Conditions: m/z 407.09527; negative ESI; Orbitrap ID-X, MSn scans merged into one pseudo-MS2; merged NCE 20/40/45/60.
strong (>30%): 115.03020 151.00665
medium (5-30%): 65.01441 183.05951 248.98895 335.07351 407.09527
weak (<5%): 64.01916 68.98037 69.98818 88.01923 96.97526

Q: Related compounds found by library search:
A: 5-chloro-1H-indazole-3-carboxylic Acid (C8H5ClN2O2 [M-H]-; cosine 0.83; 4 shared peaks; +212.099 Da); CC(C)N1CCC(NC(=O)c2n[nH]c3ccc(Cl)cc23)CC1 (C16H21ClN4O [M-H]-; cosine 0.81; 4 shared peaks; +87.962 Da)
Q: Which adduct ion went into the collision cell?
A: [M-H]-
Q: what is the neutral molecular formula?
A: C18H21ClN4O3S
Q: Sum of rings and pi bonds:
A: 10
Q: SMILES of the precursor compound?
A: CCOC(=O)N1CCN(C(=O)Cc2csc(Nc3cccc(Cl)c3)n2)CC1
